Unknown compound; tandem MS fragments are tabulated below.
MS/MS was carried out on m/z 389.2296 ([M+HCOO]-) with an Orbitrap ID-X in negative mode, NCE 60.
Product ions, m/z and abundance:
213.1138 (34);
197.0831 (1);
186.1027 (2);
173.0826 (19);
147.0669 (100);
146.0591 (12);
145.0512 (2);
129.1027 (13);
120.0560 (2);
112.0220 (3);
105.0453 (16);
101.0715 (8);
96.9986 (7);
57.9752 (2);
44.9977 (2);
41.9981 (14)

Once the [M+HCOO]- adduct is accounted for, M = 389.2296 - 44.9982 = 344.2314 Da.
For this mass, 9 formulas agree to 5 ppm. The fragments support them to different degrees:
C13H28F4N6 +0.7 ppm, 21%
C18H28N6O -3.1 ppm, 94%
C18H33FN2OS +4.7 ppm, 28%
No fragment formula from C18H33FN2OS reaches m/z 147.0669, yet C18H28N6O explains it as C7H7N4-.
Selected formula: C18H28N6O (error -3.1 ppm, RDBE 8).
The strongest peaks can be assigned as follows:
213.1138 C12H13N4-, loss of C7H16N2O3
173.0826 C9H9N4-, loss of C10H20N2O3
147.0669 C7H7N4-, loss of C12H22N2O3
146.0591 C7H6N4-, loss of C12H23N2O3
129.1027 C6H13N2O-, loss of C13H16N4O2
105.0453 C6H5N2-, loss of C13H24N4O3
101.0715 C4H9N2O-, loss of C15H20N4O2
41.9981 CNO-, loss of C18H29N5O2; cyanate
Assign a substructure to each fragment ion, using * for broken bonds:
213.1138 *CC1CC(Nc2ncnc3cc(C)[nH]c23)C1
147.0669 *Nc1ncnc2cc(C)[nH]c12
146.0591 *Nc1ncnc2cc(C)[nH]c12
129.1027 *NC(=O)CN(CC)CC
Identified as 2-(diethylamino)-N-{[3-({6-methyl-5H-pyrrolo[3,2-d]pyrimidin-4-yl}amino)cyclobutyl]methyl}acetamide (C18H28N6O); SMILES: CCN(CC)CC(=O)NCC1CC(Nc2ncnc3cc(C)[nH]c23)C1
